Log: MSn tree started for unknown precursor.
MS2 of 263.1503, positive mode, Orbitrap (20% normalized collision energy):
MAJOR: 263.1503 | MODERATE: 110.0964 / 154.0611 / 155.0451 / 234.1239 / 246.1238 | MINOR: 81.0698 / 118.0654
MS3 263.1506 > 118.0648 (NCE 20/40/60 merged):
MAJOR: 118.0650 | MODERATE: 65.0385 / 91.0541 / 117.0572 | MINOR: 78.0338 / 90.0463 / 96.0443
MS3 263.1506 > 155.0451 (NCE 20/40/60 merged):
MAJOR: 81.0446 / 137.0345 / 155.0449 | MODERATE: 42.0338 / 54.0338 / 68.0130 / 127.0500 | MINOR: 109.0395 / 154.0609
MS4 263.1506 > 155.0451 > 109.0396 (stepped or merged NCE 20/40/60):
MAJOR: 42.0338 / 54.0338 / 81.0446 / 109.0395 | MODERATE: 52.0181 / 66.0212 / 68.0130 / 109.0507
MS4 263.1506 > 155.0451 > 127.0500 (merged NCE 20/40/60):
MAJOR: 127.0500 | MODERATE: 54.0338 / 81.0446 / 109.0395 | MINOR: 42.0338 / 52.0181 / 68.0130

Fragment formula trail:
C13H19N4O2+ -(C5H11N3O2)-> C8H8N+
ADDUCT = [M+H]+
FORMULA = C13H18N4O2
SMILES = n1cc(=O)n(C)cc1C(=O)NC1CCNC12CCC2
